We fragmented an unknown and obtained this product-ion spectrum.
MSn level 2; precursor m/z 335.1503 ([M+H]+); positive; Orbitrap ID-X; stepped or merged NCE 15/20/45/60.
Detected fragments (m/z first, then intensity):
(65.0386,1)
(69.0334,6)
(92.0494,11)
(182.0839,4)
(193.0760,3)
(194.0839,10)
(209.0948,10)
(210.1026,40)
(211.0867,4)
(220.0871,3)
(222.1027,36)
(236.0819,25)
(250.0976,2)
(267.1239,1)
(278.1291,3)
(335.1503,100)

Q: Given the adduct [M+H]+, what is the neutral mass? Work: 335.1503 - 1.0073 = 334.1430 Da.
Within 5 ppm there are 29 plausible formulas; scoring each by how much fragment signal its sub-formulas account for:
C19H18N4O2 +0.1 ppm, 100%
C10H20FN8O2P -0.2 ppm, 100%
C9H16F2N10O2 +1.3 ppm, 100%
C12H15FN10O +4.8 ppm, 100%
Candidate C19H18N4O2 preferred (+0.1 ppm, RDBE 13); candidates such as C9H16F2N10O2 achieve the same coverage only with more heteroatom kinds.
Consistent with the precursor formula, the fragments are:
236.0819 C14H10N3O+, loss of C5H9NO
222.1027 C14H12N3+, loss of C5H7NO2
210.1026 C13H12N3+, loss of C6H7NO2
194.0839 C13H10N2+, loss of C6H9N2O2
182.0839 C12H10N2+, loss of C7H9N2O2
92.0494 C6H6N+, loss of C13H13N3O2
69.0334 C4H5O+, loss of C15H14N4O
Possible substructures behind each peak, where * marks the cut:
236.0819 *C(=O)Nc1ccc(-n2cnc3ccccc32)cc1
210.1026 *Nc1ccc(-n2cnc3ccccc32)cc1
194.0839 *c1ccc(-n2cnc3ccccc32)cc1
92.0494 *Nc1ccc(*)cc1
Best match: O=C(CNC(=O)C1CC1)Nc1ccc(-n2cnc3ccccc32)cc1 [C19H18N4O2]
